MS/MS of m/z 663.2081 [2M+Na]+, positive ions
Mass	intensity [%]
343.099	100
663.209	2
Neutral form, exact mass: 320.1085
Give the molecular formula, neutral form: C15H14F2N4O2
Anyone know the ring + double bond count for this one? 10
Instrument: Bruker timsTOF Pro 2
CE: 20/40/60 eV combined
Collision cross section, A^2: 243.7
